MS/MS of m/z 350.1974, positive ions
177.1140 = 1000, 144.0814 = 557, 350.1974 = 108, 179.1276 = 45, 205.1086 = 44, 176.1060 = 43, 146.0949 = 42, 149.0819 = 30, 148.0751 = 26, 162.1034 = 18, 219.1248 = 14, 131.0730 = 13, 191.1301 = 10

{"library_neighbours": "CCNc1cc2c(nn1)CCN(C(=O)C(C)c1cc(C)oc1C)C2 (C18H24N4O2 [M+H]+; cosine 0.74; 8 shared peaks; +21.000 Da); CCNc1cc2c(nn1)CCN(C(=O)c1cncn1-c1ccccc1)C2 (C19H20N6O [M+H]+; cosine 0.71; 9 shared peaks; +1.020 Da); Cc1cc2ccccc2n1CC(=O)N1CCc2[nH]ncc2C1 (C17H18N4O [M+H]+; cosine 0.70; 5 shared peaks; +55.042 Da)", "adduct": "[M+H]+", "formula": "C20H23N5O", "groups": "amide, benzene ring, indole", "smiles": "CCNc1cc2c(nn1)CCN(C(=O)Cn1c(C)cc3ccccc31)C2", "name": "1-[3-(ethylamino)-5H,6H,7H,8H-pyrido[4,3-c]pyridazin-6-yl]-2-(2-methyl-1H-indol-1-yl)ethan-1-one", "instrument": "Bruker timsTOF Pro 2", "collision_energy": "40 eV", "ccs": "174.4"}
